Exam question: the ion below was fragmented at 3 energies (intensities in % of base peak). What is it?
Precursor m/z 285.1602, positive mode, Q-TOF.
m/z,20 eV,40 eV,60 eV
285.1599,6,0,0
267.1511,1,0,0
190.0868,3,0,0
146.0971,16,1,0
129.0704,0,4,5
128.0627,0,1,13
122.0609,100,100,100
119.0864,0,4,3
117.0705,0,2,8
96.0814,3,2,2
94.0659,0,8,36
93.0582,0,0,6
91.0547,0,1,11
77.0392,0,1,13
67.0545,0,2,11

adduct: [M+H]+
formula: C17H20N2O2
smiles: Cc1ccc(C(=O)N2CCc3ccccc3C2CO)n1C
